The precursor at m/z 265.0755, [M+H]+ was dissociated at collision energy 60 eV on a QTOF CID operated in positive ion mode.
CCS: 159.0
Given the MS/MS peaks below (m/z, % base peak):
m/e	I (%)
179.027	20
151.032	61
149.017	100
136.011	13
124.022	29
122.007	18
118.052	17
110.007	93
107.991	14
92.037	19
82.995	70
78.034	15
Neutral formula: C11H12N4O2S. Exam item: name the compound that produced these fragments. 1,3-dimethyl-1-{3-methyl-[1,2]thiazolo[5,4-b]pyridine-5-carbonyl}urea. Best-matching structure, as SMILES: CNC(=O)N(C)C(=O)c1cnc2snc(C)c2c1.
